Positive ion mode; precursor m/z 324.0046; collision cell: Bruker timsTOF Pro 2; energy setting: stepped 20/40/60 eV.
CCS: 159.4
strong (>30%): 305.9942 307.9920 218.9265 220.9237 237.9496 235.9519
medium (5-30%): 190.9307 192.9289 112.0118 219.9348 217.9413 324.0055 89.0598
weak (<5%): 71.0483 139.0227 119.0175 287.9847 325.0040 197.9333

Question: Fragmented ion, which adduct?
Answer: [M+H]+
Question: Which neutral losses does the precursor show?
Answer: H2O (water) to 305.9942
Question: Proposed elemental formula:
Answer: C11H12BrF2NO3
Question: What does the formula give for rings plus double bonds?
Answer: 5
Question: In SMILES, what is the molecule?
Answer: CC(CO)(CO)NC(=O)c1cc(F)cc(Br)c1F
